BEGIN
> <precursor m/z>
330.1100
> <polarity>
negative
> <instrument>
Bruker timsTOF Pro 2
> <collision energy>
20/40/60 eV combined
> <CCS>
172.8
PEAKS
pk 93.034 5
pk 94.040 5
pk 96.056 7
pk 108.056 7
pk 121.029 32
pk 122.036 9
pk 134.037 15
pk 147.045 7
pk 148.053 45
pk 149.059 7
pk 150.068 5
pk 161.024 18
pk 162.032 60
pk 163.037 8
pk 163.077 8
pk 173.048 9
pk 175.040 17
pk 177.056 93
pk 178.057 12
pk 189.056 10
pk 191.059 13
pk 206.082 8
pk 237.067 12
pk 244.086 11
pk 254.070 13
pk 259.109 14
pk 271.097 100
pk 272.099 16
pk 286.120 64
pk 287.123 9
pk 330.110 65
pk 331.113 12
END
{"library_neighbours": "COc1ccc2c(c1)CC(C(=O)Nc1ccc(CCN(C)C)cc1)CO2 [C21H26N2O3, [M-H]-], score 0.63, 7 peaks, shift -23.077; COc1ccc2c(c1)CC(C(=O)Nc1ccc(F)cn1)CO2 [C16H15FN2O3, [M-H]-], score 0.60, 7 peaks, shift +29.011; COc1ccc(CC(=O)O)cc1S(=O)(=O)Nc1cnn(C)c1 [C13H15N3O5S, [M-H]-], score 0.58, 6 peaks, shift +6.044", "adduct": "[M-H]-", "formula": "C16H17N3O5", "fragments": "286.120 C15H16N3O3-, 177.056 C10H9O3-, 162.032 C7H4N3O2-, 148.053 C7H6N3O-, 121.029 C7H5O2-", "smiles": "COc1ccc2c(c1)CC(C(=O)Nc1cnn(CC(=O)O)c1)CO2"}
